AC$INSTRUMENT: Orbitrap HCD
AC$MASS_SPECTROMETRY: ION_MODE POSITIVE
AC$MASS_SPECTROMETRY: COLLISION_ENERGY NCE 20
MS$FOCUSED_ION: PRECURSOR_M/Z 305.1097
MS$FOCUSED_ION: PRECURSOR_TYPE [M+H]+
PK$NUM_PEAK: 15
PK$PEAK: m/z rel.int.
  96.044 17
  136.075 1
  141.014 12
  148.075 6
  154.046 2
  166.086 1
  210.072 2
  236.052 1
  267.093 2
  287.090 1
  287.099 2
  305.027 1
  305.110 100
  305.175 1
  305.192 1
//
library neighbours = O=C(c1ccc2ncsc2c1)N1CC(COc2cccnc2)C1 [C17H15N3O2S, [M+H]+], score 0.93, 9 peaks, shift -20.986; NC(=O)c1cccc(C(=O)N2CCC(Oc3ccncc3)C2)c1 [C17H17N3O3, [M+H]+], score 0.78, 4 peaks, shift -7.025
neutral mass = 304.1023
candidate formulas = C16H14F2N2O2 (+0.3 ppm), C10H16N4O7 (+1.7 ppm), C10H20Cl2F2N4 (-2.9 ppm), C11H15ClF2N6 (+3.1 ppm), C9H21ClN2O7 (-4.3 ppm); 26 CHNOPSFCl formulas within 5 ppm
formula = C16H14F2N2O2
fragments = 148.075 C9H10NO+, 141.014 C7H3F2O+, 96.044 C5H6NO+
smiles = O=C(c1c(F)cccc1F)N1CC(COc2cccnc2)C1
